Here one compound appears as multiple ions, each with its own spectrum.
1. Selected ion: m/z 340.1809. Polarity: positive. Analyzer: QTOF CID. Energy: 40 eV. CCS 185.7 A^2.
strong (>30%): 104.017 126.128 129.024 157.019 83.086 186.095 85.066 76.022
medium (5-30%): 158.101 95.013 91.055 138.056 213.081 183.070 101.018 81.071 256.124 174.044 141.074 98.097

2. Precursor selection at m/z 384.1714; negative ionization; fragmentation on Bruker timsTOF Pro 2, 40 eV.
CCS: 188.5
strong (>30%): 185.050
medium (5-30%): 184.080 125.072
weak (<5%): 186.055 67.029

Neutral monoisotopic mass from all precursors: 339.1736 from 340.1809 as [M+H]+; 339.1732 from 384.1714 as [M+HCOO]-.
Formula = C15H25N5O2S
Fragments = from the [M+HCOO]- precursor, 185.050 C6H9N4OS-; 184.080 C9H14NOS-
Smiles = CC(Sc1nnnn1C1CCOCC1)C(=O)NC1CCCCC1
